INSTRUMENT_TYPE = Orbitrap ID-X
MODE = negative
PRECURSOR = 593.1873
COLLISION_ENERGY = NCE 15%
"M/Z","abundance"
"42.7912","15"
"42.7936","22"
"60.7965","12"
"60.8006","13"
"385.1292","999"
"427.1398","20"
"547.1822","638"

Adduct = [M+HCOO]-
Neutral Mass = 548.1894
Candidate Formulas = C27H32O12 (-0.5 ppm), C32H28N4O3S (+1.6 ppm), C25H36F3N2O2PS2 (-3.1 ppm); 286 CHNOPSFCl formulas within 5 ppm
Formula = C27H32O12
Fragments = 547.1822 C27H31O12-, 385.1292 C21H21O7-
Neutral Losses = CH2O2 (formic acid from the adduct) to 547.1822
Rdbe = 12
Smiles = COc1ccc(-c2oc3c(CCC(C)(C)O)c(OC4OC(CO)C(O)C(O)C4O)cc(O)c3c(=O)c2O)cc1
Name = Maohuoside A
